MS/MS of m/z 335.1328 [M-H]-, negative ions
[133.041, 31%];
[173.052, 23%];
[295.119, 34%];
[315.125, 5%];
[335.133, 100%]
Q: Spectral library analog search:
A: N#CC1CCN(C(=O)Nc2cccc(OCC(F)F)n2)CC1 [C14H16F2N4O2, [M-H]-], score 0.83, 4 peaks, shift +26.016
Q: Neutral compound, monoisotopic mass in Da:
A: 336.1398
Q: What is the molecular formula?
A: C16H18F2N4O2
Q: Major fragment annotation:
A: 315.125 C16H16FN4O2-; 295.119 C16H15N4O2-; 133.041 C7H5N2O-
Q: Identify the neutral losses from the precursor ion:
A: FH (hydrogen fluoride) to 315.125
Q: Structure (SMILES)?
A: CC(c1cccnc1)N(C)C(=O)Nc1cccc(OCC(F)F)n1
Q: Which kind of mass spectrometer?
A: Bruker timsTOF Pro 2
Q: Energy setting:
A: 20 eV
Q: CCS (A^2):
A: 180.1
